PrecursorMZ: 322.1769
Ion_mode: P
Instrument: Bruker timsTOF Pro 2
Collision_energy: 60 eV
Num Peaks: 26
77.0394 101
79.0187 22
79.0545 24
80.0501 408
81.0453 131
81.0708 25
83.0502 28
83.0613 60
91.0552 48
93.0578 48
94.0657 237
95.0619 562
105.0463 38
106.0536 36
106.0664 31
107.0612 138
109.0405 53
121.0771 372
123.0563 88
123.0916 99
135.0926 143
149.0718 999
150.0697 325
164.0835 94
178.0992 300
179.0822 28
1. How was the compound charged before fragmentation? [M+H]+
2. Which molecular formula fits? C16H23N3O4
3. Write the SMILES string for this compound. Cn1nc(C(=O)NCC(C(=O)O)C2CCOCC2)cc1C1CC1
